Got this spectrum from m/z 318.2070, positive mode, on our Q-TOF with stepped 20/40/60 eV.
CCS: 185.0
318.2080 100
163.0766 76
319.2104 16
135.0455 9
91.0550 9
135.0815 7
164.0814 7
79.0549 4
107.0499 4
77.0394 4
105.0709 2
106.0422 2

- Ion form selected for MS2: [M+H]+
- Calc. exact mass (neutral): 317.1991
- Possible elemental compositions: C19H27NO3 (+2.0 ppm), C14H28ClN5O (+4.7 ppm), C17H24FN5 (-5.8 ppm), C16H31NO3S (-8.6 ppm), C17H26F3NO (+9.7 ppm); 13 CHNOPSFCl formulas within 10 ppm
- From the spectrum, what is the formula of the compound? C19H27NO3
- Characteristic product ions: 77.0394 = phenyl
- Putative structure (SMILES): CCOc1cc(C(=O)N2CCC(C3CCOCC3)C2)ccc1C
